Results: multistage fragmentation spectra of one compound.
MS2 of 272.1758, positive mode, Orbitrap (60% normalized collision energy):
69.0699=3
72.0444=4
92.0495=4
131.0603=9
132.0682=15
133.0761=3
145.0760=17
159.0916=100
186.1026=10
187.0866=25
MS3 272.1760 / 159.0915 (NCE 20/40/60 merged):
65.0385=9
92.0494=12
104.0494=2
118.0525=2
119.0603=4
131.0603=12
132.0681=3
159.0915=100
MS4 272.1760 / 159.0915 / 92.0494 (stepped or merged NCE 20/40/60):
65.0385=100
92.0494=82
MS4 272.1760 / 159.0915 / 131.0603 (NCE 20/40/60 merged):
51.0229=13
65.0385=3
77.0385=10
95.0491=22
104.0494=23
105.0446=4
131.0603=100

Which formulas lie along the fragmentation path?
C16H22N3O+, minus C6H11NO gives C10H11N2+, minus C4H5N gives C6H6N+
C16H22N3O+, minus C6H11NO gives C10H11N2+, minus C2H4 gives C8H7N2+
Adduct	[M+H]+
Formula	C16H21N3O
Smiles	O=C(CCCc1nc2ccccc2[nH]1)NC1CCCC1
